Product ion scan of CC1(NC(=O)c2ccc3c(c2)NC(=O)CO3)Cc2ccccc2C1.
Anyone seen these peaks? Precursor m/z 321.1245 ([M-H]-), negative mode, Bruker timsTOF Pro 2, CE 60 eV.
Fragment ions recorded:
* 89.027 -> 0.25 <C6H3N->;
* 93.033 -> 0.43 <C6H5O->;
* 118.030 -> 1.00 <C7H4NO->;
* 120.044 -> 0.62 <C7H6NO->;
* 121.028 -> 0.12 <C7H5O2->;
* 136.041 -> 0.26 <C7H6NO2->;
* 143.024 -> 0.31 <C8H3N2O->;
* 163.053 -> 0.16 <C8H7N2O2->;
* 191.046 -> 0.34 <C9H7N2O3->
CCS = 190.9
